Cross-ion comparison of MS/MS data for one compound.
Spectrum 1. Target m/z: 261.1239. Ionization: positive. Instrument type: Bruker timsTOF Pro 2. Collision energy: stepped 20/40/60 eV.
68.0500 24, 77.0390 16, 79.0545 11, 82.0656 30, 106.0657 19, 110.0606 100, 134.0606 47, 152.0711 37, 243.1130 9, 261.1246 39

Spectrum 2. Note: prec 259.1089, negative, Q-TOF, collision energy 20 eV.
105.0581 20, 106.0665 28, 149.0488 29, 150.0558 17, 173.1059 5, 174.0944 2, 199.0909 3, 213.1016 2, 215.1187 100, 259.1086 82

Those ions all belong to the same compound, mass 260.1166 from 261.1239 as [M+H]+, 260.1162 from 259.1089 as [M-H]-.
Formula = C14H16N2O3
Fragments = from the [M+H]+ precursor, 152.0711 C8H10NO2+, 134.0606 C8H8NO+, 110.0606 C6H8NO+, 82.0656 C5H8N+, 68.0500 C4H6N+
Smiles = Cc1cc(C(=O)O)ccc1NCc1c(C)noc1C
